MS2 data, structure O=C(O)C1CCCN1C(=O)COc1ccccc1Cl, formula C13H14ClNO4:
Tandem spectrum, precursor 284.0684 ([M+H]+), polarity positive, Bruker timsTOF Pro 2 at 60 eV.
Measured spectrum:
111.0006 100
77.0399 31
75.0242 21
113.0163 15
74.0165 8
139.0066 7
112.0769 7
70.0665 6
83.0740 3
141.0110 3
84.9850 2
CCS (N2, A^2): 161.3
